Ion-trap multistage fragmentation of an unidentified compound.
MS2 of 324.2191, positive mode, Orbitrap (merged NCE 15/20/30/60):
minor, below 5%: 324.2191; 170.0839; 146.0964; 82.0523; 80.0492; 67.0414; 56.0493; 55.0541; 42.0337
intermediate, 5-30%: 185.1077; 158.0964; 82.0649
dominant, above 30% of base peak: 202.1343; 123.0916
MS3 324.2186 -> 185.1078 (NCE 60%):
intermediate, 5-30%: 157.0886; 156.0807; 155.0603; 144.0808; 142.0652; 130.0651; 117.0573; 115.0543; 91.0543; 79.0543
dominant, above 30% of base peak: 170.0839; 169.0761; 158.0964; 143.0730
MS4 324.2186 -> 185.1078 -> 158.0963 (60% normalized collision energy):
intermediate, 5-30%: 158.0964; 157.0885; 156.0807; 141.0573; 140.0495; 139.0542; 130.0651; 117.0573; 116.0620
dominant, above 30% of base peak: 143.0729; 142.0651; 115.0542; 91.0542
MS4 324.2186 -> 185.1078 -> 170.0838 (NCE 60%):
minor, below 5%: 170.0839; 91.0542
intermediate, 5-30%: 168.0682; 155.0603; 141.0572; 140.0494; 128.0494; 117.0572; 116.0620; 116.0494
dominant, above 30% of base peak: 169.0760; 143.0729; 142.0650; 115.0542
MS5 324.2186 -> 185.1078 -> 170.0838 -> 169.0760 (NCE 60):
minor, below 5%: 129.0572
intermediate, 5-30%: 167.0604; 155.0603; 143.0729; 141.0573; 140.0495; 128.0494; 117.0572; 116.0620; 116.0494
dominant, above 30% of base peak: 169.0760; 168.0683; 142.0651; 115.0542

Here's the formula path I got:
C19H26N5+ -(C7H13N3)-> C12H13N2+ -(CHN)-> C11H12N+
C19H26N5+ -(C7H13N3)-> C12H13N2+ -(CH3)-> C11H10N2+ -(H)-> C11H9N2+
- What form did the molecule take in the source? [M+H]+
- Formula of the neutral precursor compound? C19H25N5
- Structure, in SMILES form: Cc1ccc(C)c(-n2ncc(NC(C)c3cc(C)n(C)n3)c2C)c1
- Title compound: N-[1-(1,5-dimethyl-1H-pyrazol-3-yl)ethyl]-1-(2,5-dimethylphenyl)-5-methyl-1H-pyrazol-4-amine
